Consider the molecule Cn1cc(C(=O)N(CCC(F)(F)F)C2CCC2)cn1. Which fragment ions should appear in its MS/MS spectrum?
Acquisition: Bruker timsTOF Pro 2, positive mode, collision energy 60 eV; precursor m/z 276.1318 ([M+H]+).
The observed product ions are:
above 30% of base peak: 109.040. 5-30%: 108.056 82.029 81.045. below 5%: 95.060 77.020.
Ion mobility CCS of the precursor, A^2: 154.9
